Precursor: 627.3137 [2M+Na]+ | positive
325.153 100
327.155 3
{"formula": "C17H22N2O3", "precursor_ion": "C34H44N4NaO6+", "fragments": "325.153 C17H22N2NaO3+", "instrument": "Bruker timsTOF Pro 2", "collision_energy": "60 eV", "ccs": "253.2"}
